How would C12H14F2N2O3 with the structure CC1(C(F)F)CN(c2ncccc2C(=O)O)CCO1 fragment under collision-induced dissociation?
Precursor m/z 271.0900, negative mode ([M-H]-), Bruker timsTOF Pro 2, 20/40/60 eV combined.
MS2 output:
DOMINANT (over 30%):
94.030 [C5H4NO-]	119.061 [C7H7N2-]	271.090 [C12H13F2N2O3-]
INTERMEDIATE (5 to 30%):
87.025 [C4H4FO-]	92.051	93.016 [C3H3F2O-]	93.046 [C5H5N2-]	107.031 [C4H5F2O-]	117.046 [C7H5N2-]	157.078 [C10H9N2-]	187.088 [C11H11N2O-]
MINOR (up to 5%):
107.061 [C6H7N2-]	159.056 [C9H7N2O-]	159.093 [C10H11N2-]	172.064 [C10H8N2O-]
